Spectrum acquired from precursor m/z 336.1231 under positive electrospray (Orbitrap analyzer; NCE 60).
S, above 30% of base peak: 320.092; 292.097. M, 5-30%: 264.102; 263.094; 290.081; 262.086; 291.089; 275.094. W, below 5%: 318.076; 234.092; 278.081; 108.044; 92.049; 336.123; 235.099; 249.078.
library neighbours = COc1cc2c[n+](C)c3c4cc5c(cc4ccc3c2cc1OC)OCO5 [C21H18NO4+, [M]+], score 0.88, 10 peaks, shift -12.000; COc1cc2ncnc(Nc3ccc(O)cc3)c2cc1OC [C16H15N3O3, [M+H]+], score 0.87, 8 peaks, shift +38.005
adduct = [M]+
formula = C20H18NO4+
np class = Alkaloids; Tyrosine alkaloids
name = Epiberberine
smiles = COc1cc2c(cc1OC)-c1cc3ccc4c(c3c[n+]1CC2)OCO4
reported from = Coptis chinensis, Corydalis yanhusuo, Coptis japonica, Corydalis turtschaninovii and others
